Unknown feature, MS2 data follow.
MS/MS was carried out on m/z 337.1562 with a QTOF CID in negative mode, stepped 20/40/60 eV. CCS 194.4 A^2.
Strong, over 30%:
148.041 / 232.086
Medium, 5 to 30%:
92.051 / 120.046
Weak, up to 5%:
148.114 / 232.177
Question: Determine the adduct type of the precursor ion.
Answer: [M-H]-
Question: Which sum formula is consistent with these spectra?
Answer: C20H22N2O3
Question: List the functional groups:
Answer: amide, lactam, benzene ring
Question: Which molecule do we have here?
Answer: N-[2-methyl-4-(1-phenylethoxy)phenyl]-5-oxopyrrolidine-2-carboxamide
Question: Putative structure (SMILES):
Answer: Cc1cc(OC(C)c2ccccc2)ccc1NC(=O)C1CCC(=O)N1
